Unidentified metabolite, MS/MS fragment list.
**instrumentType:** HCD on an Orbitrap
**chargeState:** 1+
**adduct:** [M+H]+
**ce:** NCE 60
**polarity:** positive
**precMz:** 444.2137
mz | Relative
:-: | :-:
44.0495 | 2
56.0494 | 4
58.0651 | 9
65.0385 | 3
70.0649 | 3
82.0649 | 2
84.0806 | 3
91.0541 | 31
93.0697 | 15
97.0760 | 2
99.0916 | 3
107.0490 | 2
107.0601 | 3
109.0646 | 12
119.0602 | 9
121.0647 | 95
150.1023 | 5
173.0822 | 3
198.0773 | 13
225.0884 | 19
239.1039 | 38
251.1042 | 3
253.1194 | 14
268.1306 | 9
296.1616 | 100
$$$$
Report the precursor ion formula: C24H26N7O2+
Give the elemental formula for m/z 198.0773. C10H8N5+
Loss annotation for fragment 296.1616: C9H8O2
MolecularFormula: C24H25N7O2
What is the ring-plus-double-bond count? 16
Inferred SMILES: COc1ccccc1CC(=O)N1CCCN(c2ccc3nnc(-c4cccnc4)n3n2)CC1
